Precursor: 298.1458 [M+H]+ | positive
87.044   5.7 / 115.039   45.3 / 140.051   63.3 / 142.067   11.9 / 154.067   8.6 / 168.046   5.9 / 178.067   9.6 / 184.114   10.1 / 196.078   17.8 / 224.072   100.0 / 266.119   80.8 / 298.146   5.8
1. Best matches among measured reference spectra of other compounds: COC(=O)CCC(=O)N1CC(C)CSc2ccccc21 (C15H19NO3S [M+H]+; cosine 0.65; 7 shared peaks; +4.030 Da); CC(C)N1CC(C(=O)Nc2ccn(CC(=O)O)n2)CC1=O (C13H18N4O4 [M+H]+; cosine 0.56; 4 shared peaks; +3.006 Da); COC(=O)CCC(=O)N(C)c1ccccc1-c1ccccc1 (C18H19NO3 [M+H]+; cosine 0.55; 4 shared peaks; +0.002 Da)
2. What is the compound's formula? C15H20FNO4
3. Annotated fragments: 266.119 C14H17FNO3+; 224.072 C11H11FNO3+; 196.078 C10H11FNO2+; 140.051 C7H7FNO+; 115.039 C5H7O3+
4. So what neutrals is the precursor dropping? CH4O (methanol) to 266.119
5. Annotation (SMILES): COC(=O)CCC(=O)N(c1ccc(OC)c(F)c1)C(C)C
6. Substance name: methyl 3-[(3-fluoro-4-methoxyphenyl)(propan-2-yl)carbamoyl]propanoate
7. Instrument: Bruker timsTOF Pro 2
8. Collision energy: 20/40/60 eV combined
9. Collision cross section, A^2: 168.0
